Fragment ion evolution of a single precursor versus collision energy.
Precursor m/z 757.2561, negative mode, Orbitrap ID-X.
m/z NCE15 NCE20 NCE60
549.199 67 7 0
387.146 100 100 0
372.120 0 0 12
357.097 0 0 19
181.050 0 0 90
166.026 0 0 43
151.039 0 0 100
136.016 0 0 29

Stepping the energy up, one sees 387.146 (C21H23O7-) lose its lead to 151.039 (C8H7O3-).
What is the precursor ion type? [M+HCOO]-. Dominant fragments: 549.199 C27H33O12-; 387.146 C21H23O7-; 372.120 C20H20O7-; 357.097 C19H17O7-; 181.050 C9H9O4-; 151.039 C8H7O3-. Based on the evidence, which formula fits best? C33H44O17. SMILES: COc1cc(C2OCC3C(c4cc(OC)c(OC5OC(CO)C(O)C(O)C5O)c(OC)c4)OCC23)ccc1OC1OC(CO)C(O)C(O)C1O. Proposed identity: (+)-Medioresinol Di-O-.
